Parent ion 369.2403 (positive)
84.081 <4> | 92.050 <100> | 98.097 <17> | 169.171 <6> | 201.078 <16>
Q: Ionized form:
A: [M+H]+
Q: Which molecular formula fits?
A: C20H28N6O
Q: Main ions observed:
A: 201.078 C10H9N4O+, 169.171 C10H21N2+, 98.097 C6H12N+, 92.050 C6H6N+, 84.081 C5H10N+
Q: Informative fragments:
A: 84.081 = tetrahydropyridinium (piperidine type)
Q: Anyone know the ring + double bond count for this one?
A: 10
Q: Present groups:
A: tertiary amine; urea; pyridine; piperidine; pyrrolidine; pyrazole
Q: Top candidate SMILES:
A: O=C(Nc1ccnn1Cc1ccccn1)N1CCC(CN2CCCCC2)C1
Q: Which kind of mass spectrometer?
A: Bruker timsTOF Pro 2
Q: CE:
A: 60 eV
Q: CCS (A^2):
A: 190.4
